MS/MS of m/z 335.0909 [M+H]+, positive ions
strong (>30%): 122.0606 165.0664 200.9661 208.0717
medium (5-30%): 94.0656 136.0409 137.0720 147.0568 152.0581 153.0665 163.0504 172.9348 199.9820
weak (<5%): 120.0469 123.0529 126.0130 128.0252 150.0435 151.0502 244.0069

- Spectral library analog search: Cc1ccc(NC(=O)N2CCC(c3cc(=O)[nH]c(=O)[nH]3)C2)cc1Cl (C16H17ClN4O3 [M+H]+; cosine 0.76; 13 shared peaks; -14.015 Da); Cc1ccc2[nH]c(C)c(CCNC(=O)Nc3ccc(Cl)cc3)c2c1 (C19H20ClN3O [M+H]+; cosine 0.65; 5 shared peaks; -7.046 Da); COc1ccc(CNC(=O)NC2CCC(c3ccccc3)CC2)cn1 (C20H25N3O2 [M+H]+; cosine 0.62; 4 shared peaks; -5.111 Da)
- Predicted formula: C15H15ClN4O3
- Major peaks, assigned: 208.0717 C9H10N3O3+, 165.0664 C8H9N2O2+, 153.0665 C7H9N2O2+, 122.0606 C7H8NO+, 94.0656 C6H8N+
- Putative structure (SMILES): O=C(Nc1ccccc1Cl)N1CCC(c2cc(=O)[nH]c(=O)[nH]2)C1
- MS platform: Bruker timsTOF Pro 2
- CE: 40 eV
- CCS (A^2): 173.3
